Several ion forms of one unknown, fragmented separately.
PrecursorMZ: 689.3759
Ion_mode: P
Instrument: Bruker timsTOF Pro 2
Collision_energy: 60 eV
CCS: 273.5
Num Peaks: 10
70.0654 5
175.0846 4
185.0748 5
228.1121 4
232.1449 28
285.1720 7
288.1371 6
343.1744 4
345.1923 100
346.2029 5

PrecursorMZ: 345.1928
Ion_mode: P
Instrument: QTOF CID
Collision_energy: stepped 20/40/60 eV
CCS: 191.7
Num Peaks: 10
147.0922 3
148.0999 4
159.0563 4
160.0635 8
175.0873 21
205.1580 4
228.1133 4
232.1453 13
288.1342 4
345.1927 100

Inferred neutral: 344.1843 from 689.3759 as [2M+H]+, 344.1855 from 345.1928 as [M+H]+
Q: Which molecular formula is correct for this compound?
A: C18H24N4O3
Q: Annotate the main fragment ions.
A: from the [M+H]+ precursor, 288.1342 C15H18N3O3+, 232.1453 C13H18N3O+, 175.0873 C10H11N2O+, 160.0635 C9H8N2O+, 159.0563 C9H7N2O+
Q: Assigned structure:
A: COCc1cc(C(=O)Nc2cc(C)cc(N3CCN(C)CC3)c2)no1
